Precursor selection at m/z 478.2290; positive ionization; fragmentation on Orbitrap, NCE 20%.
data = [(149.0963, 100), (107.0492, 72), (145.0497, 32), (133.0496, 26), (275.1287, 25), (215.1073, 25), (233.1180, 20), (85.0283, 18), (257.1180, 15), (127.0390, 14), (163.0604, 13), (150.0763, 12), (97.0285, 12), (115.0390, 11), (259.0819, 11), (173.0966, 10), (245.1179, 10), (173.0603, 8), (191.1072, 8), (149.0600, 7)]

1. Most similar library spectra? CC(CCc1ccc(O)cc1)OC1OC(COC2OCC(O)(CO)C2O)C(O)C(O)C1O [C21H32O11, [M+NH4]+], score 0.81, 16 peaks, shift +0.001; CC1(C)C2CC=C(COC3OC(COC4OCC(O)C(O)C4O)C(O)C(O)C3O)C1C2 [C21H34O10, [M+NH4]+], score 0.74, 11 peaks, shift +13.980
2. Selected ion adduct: [M+NH4]+
3. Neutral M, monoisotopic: 460.1945
4. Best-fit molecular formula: C21H32O11
5. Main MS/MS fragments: 275.1287 C16H19O4+, 149.0963 C10H13O+, 145.0497 C6H9O4+, 133.0496 C5H9O4+, 107.0492 C7H7O+
6. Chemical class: Lipids and lipid-like molecules > Fatty Acyls > Fatty acyl glycosides
7. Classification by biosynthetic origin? Shikimates and Phenylpropanoids; Phenylethanoids (C6-C2); Phenylethanoids
8. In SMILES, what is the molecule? C1(O)C(CO)OC(OCC2OC(OC(C)CCc3ccc(O)cc3)C(O)C(O)C2O)C1O
9. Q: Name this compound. 6''-Arabinosylrhododendrin
